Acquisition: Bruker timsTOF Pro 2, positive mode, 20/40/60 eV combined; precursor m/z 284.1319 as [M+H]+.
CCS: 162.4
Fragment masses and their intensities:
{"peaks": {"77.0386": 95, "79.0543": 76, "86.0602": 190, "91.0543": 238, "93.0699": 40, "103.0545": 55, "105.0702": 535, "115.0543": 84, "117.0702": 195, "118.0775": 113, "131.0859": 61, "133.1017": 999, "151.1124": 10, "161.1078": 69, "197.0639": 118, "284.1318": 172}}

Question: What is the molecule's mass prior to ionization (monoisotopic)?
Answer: 283.1242
Question: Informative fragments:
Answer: 91.0543 = benzyl/tropylium, 77.0386 = phenyl
Question: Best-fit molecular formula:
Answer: C14H21NO3S
Question: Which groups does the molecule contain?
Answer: sulfonamide; benzene ring; morpholine
Question: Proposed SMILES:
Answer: N1(S(=O)(=O)c2cc(C(C)C)ccc2C)CCOCC1
